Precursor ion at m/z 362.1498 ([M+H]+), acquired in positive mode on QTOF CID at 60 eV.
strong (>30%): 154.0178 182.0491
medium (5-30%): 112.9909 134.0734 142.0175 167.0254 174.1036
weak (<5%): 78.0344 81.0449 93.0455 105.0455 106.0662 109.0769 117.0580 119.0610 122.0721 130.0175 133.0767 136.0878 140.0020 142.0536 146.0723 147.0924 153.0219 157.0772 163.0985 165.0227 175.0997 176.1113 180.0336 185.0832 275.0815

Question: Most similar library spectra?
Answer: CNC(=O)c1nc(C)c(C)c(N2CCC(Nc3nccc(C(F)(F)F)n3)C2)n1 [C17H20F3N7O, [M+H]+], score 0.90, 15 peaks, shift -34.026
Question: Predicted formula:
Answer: C16H20ClN7O
Question: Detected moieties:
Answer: amide; pyrrolidine; pyrimidine; aryl chloride
Question: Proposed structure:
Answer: CNC(=O)c1nc(C)c(C)c(N2CCC(Nc3ncc(Cl)cn3)C2)n1
